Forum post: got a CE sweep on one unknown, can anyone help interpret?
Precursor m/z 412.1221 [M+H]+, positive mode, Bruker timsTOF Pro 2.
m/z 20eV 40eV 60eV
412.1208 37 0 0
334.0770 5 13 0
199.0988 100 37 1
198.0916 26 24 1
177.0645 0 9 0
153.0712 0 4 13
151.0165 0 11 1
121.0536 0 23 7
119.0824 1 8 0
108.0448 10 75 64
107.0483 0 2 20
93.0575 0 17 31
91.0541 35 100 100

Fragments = 334.0770 C16H16NO5S+, 198.0916 C13H12NO+, 121.0536 C7H7NO+, 108.0448 C6H6NO+, 107.0483 C7H7O+, 93.0575 C6H7N+, 91.0541 C7H7+
Formula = C22H21NO5S
Smiles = O=C(O)CCc1ccc(S(=O)(=O)Nc2ccc(OCc3ccccc3)cc2)cc1
